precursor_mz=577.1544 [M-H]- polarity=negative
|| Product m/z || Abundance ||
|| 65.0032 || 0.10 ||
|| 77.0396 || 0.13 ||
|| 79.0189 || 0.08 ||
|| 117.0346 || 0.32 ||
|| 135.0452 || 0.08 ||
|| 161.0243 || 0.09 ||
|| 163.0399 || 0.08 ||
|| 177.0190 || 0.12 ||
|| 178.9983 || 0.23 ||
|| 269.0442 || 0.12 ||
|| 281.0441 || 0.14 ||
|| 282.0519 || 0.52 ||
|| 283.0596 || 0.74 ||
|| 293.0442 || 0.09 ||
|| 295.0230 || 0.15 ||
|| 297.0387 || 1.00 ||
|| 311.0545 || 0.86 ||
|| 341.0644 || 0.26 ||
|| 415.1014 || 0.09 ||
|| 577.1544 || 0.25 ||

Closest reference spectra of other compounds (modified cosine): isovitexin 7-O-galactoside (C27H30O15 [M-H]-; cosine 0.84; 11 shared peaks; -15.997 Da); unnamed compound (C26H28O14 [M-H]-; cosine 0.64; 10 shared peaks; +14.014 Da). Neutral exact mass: 578.1636. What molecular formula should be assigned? C27H30O14. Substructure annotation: phenol, alcohol, glycoside, benzene ring. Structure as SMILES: CC1OC(Oc2cc(O)c3c(=O)cc(-c4ccc(O)cc4)oc3c2C2OC(CO)C(O)C(O)C2O)C(O)C(O)C1O. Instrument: Orbitrap ID-X, MSn scans merged into one pseudo-MS2. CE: merged NCE 20/40/45/60.
